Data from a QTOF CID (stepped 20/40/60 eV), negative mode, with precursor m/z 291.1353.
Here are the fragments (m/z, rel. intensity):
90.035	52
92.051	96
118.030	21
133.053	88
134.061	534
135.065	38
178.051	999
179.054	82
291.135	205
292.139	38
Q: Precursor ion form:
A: [M-H]-
Q: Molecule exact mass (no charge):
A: 292.1423
Q: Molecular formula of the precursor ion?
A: C15H19N2O4-
Q: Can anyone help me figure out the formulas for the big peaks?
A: 178.051 C9H8NO3-, 134.061 C8H8NO-, 133.053 C8H7NO-, 92.051 C6H6N-, 90.035 C6H4N-
Q: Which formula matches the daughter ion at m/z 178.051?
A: C9H8NO3-
Q: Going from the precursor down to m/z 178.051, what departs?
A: C6H11NO
Q: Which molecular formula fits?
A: C15H20N2O4
Q: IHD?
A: 7
Q: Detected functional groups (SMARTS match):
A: ester, amide, benzene ring
Q: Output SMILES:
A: CC(=O)Nc1cccc(C(=O)OCC(=O)NC(C)(C)C)c1
